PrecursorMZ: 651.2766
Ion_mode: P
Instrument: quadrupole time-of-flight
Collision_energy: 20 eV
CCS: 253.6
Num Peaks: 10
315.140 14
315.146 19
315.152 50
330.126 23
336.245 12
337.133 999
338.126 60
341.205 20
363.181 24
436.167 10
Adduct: [2M+Na]+
Neutral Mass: 314.1431
Formula: C18H19FN2O2
